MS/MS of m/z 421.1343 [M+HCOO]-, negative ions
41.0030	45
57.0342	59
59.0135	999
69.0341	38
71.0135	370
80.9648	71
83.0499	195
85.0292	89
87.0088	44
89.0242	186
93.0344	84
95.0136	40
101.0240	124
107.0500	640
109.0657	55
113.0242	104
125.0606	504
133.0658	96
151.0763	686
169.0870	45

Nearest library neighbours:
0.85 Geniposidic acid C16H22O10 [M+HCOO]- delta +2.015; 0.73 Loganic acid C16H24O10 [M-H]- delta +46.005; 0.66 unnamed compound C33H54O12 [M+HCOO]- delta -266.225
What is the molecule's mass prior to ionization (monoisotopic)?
376.1369
MolecularFormula:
C16H24O10
Fragment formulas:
151.0763 C9H11O2-; 107.0500 C7H7O-; 59.0135 C2H3O2-
m/z 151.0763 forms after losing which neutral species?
C8H14O10
Marker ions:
113.0242 = hexuronic-acid or hexose ring fragment, 59.0135 = acetate or sugar cross-ring ion
Please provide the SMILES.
CC1(O)CCC2C(C(=O)O)=COC(OC3OC(CO)C(O)C(O)C3O)C21
Which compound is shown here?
Mussaenosidic acid
Organisms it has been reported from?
Cistanche tubulosa, Cistanche phelypaea, Utricularia australis, Scutellaria albida and 12 more
Instrument:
Orbitrap ID-X
CE:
NCE 60
